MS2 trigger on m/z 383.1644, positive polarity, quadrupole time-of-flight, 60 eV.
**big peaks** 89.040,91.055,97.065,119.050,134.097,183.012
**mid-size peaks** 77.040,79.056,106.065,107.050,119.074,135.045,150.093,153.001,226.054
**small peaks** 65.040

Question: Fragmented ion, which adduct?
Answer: [M+H]+
Question: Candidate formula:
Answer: C18H26N2O5S
Question: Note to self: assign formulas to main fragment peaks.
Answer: 183.012 C8H7O3S+; 134.097 C9H12N+; 119.050 C8H7O+; 91.055 C7H7+; 89.040 C7H5+
Question: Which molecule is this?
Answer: 3-{1,8-dioxa-4-azaspiro[5.5]undecane-4-carbonyl}-N-ethyl-4-methylbenzene-1-sulfonamide
Question: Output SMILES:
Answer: S(=O)(=O)(NCC)c1ccc(C)c(C(=O)N2CCOC3(CCCOC3)C2)c1
